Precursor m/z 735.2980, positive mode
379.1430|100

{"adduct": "[2M+Na]+", "neutral_mass": "356.1536", "formula": "C20H21FN2O3", "fragments": "379.1430 C20H21FN2NaO3+", "instrument": "Bruker timsTOF Pro 2", "collision_energy": "20/40/60 eV combined", "ccs": "251.8"}
